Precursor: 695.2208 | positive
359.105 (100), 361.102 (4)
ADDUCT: [2M+Na]+
FORMULA: C16H18ClFN4O
INSTRUMENT: Bruker timsTOF Pro 2
COLLISION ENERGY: 60 eV
CCS: 259.6
